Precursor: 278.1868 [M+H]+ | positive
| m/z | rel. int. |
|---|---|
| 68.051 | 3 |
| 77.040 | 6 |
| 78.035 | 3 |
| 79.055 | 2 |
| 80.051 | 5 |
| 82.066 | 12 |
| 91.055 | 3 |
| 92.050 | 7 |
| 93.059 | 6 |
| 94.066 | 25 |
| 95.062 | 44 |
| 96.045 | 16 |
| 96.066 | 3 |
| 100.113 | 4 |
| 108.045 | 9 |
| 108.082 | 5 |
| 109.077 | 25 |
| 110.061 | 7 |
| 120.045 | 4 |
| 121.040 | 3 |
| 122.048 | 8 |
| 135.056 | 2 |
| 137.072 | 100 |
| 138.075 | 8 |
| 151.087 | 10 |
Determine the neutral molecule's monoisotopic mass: 277.1790. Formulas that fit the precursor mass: C15H23N3O2 (+1.8 ppm), C13H28NO3P (-4.2 ppm), C14H28ClNO2 (-4.8 ppm); 7 CHNOPSFCl formulas within 10 ppm. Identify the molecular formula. C15H23N3O2. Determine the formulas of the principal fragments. 137.072 C7H9N2O+; 95.062 C5H7N2+; 94.066 C6H8N+. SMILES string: CCCN(C(=O)CCc1c(C)nc(=O)[nH]c1C)C1CC1. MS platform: Bruker timsTOF Pro 2. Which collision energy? 60 eV. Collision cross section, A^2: 168.7.
